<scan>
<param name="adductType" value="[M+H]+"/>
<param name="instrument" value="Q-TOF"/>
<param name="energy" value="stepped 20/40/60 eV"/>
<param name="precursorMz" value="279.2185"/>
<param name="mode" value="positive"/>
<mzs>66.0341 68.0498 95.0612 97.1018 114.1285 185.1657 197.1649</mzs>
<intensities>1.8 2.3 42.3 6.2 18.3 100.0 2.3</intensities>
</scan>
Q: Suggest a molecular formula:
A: C15H26N4O
Q: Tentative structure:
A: n1[nH]cc(CN(C)CC(=O)NCC2CCCCC2)c1C
